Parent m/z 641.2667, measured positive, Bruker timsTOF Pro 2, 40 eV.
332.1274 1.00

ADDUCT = [2M+Na]+
NEUTRAL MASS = 309.1376
FORMULA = C16H20FNO4
FRAGMENTS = 332.1274 C16H20FNNaO4+
